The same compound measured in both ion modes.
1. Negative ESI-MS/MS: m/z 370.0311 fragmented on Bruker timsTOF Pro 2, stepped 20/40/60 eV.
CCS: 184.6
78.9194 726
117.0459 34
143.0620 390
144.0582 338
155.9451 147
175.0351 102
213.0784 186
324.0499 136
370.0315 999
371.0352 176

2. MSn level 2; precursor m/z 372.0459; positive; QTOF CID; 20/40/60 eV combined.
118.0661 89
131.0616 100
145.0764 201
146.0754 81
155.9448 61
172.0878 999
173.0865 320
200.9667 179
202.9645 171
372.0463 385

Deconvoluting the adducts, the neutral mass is 371.0384 from 370.0311 as [M-H]-, 371.0386 from 372.0459 as [M+H]+.
- Chemical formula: C16H14BrN5O
- Which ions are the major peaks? from the [M+H]+ precursor, 200.9667 C6H6BrN2O+, 172.0878 C10H10N3+, 155.9448 C5H3BrN+, 131.0616 C8H7N2+, 118.0661 C8H8N+
- Top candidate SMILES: CC(NC(=O)c1cncc(Br)c1)c1ccc(-n2cncn2)cc1
